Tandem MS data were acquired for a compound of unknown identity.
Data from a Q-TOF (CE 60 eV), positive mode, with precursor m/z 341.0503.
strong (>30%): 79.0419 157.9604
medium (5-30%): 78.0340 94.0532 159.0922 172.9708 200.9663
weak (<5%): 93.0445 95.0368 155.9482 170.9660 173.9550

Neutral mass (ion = [M+H]+): 341.0503 - 1.0073 = 340.0430 Da.
Allowing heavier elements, C14H17BrN2O3 fits at +2.3 ppm (RDBE 7).
Assigned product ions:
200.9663 C6H6BrN2O+, loss of C8H12O2
172.9708 C5H6BrN2+, loss of C9H12O3
157.9604 C5H5BrN+, loss of C9H13NO3
79.0419 C5H5N+, loss of C9H13BrNO3
78.0340 C5H4N+, loss of C9H14BrNO3
Structure: COC(=O)CC1(NC(=O)c2ccncc2Br)CCCC1 (C14H17BrN2O3).
